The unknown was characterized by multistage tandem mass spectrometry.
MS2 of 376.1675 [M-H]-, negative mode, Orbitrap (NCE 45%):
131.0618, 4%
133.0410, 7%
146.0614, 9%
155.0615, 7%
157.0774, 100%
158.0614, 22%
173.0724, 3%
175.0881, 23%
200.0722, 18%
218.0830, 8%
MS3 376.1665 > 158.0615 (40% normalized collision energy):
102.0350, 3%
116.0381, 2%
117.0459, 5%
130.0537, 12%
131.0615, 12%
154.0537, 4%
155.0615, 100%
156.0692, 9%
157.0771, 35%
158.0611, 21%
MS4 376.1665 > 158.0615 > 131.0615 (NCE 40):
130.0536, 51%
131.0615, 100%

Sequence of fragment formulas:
C22H22N3O3- -(C12H14N2O2)-> C10H8NO-
Formula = C22H23N3O3
Smiles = O=C1Cc2cc(CCCC(=O)Nc3ccccc3N3CCCC3=O)ccc2N1
